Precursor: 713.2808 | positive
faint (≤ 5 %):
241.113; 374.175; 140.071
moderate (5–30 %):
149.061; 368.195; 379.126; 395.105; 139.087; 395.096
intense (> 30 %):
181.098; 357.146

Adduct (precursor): [2M+H]+
Which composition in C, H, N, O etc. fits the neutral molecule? C19H20N2O5
Assigned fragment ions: 357.146 C19H21N2O5+; 181.098 C9H13N2O2+; 149.061 C9H9O2+; 139.087 C7H11N2O+
Present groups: amide; methoxy; benzene ring
Output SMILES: COc1ccc(NC(C)=O)cc1NC(=O)Cc1ccc2c(c1)OCCO2
Name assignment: 2-(2,3-dihydro-1,4-benzodioxin-6-yl)-N-(5-acetamido-2-methoxyphenyl)acetamide
Which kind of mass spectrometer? Bruker timsTOF Pro 2
Which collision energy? stepped 20/40/60 eV
Collision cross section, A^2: 265.2
